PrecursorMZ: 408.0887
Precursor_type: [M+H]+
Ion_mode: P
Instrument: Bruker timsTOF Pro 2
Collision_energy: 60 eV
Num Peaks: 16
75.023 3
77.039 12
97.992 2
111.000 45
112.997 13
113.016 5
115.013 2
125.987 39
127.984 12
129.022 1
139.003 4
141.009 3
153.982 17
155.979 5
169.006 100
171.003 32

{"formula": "C19H19Cl2N3O3", "diagnostic_ions": "77.039 = phenyl", "smiles": "COc1ccc(Cl)cc1C(=O)N1CCC(C(=O)Nc2ccc(Cl)cn2)CC1"}
